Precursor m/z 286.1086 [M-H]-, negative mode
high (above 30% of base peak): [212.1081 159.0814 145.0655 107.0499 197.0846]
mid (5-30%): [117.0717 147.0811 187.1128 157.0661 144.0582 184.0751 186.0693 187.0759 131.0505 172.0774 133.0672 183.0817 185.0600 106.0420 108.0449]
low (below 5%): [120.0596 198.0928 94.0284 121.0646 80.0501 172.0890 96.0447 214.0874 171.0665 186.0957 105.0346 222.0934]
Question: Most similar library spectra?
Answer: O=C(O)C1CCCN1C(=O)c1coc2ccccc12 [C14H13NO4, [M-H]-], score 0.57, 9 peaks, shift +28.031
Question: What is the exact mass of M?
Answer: 287.1158
Question: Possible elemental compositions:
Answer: C16H17NO4 (+0.4 ppm), C14H19F2NOS (+1.2 ppm), C17H18FNS (+5.1 ppm), C9H22NO7P (+8.7 ppm), C14H16F3NO2 (+8.9 ppm); 30 CHNOPSFCl formulas within 10 ppm
Question: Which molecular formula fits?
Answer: C16H17NO4
Question: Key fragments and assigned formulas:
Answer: 212.1081 C14H14NO-; 197.0846 C13H11NO-; 184.0751 C12H10NO-; 157.0661 C11H9O-; 147.0811 C10H11O-; 145.0655 C10H9O-; 144.0582 C10H8O-; 117.0717 C9H9-
Question: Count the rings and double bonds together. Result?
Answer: 9
Question: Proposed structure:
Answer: Cc1c(C(=O)N(CC(=O)O)C2CC2)oc2c(C)cccc12
Question: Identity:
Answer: 2-[N-cyclopropyl-1-(3,7-dimethyl-1-benzofuran-2-yl)formamido]acetic acid
Question: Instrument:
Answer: Bruker timsTOF Pro 2
Question: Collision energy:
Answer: 40 eV
Question: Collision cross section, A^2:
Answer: 172.2
